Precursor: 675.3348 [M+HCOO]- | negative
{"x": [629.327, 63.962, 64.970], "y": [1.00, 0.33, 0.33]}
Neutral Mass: 630.3364
Formula: C32H47FN6O4S
Groups: amide; tertiary amine; sulfonamide; benzene ring; piperidine; pyrimidine; aryl fluoride
Smiles: CCN(C(=O)c1cc(F)ccc1Oc1cncnc1N1CC2(CCN(CC3CCC(NS(=O)(=O)CC)CC3)CC2)C1)C(C)C
Instrument: Orbitrap ID-X
Collision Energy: NCE 15/20/60 merged
